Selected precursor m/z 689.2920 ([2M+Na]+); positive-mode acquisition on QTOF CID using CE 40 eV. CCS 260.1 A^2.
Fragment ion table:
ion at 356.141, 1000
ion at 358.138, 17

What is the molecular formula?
C17H23N3O2S
What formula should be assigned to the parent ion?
C34H46N6NaO4S2+
Peak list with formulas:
356.141 C17H23N3NaO2S+
